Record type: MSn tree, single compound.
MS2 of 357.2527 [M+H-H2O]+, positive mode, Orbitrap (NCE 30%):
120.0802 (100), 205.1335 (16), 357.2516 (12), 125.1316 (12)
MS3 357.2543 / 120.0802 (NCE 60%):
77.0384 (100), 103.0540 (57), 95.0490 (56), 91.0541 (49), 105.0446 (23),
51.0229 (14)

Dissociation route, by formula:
C22H33N2O2+, minus C14H23NO2 gives C8H10N+
1. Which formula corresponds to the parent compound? C22H34N2O3
2. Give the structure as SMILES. CC(CO)NC(=O)C(Cc1ccccc1)NC(=O)C1CCC(C(C)C)CC1
